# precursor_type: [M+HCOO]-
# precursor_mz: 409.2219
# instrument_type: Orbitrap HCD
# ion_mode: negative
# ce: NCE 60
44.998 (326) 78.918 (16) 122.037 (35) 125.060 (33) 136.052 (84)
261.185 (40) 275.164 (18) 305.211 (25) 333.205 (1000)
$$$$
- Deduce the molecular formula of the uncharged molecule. C21H32O5
- What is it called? Tetrahydrocortisone
- Give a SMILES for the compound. CC12CC(=O)C3C(CCC4CC(O)CCC43C)C1CCC2(O)C(=O)CO
